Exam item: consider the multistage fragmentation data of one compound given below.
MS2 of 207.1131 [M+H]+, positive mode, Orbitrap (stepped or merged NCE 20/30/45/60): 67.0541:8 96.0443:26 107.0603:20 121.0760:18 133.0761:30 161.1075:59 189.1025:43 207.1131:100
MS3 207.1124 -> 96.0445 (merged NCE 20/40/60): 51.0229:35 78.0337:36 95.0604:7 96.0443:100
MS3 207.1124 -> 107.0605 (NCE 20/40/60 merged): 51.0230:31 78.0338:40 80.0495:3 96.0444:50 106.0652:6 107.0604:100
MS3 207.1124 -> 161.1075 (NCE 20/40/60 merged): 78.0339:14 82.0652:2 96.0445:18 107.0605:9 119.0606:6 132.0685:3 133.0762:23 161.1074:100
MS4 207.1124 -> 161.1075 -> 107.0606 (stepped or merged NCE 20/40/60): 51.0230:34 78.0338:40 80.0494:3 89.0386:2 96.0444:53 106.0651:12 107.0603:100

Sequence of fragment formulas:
C11H15N2O2+ -(C6H9NO)-> C5H6NO+
C11H15N2O2+ -(C5H8O2)-> C6H7N2+
C11H15N2O2+ -(CH2O2)-> C10H13N2+ -(C4H6)-> C6H7N2+
{"formula": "C11H14N2O2", "smiles": "O=C(O)C1CCCN(c2ccccn2)C1"}
